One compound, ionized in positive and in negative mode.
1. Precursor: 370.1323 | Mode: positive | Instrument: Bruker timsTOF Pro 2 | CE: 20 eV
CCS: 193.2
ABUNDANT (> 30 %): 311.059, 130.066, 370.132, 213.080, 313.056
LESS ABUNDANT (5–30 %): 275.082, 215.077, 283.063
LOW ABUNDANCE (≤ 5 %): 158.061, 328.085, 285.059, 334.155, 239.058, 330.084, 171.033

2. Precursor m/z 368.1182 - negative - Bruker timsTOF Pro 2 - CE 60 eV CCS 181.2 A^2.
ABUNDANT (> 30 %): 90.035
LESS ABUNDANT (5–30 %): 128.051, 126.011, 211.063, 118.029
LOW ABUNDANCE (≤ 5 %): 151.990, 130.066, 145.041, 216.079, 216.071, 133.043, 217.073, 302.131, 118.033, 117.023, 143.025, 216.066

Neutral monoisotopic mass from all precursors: 369.1250 from 370.1323 as [M+H]+; 369.1255 from 368.1182 as [M-H]-.
1. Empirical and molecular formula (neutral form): C20H20ClN3O2
2. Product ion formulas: from the [M-H]- precursor, 211.063 C10H12ClN2O-; 128.051 C9H6N-; 126.011 C6H5ClN-; 118.029 C7H4NO-; 90.035 C6H4N-
3. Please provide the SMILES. CC(C)NC(=O)c1ccc(Cl)c(NC(=O)Cc2c[nH]c3ccccc23)c1
